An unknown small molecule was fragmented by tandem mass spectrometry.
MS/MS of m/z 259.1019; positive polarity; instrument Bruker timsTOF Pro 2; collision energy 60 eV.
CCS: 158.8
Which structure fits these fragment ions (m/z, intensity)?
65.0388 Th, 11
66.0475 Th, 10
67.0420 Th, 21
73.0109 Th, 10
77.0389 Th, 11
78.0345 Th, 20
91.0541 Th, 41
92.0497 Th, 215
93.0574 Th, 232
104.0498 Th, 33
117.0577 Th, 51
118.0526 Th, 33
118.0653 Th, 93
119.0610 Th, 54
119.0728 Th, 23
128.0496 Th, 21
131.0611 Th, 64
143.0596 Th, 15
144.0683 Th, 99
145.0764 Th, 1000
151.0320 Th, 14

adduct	[M+H]+
precursor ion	C13H15N4S+
formula	C13H14N4S
rdbe	9
smiles	Cc1cnc(NCc2cnc3c(C)cccn23)s1
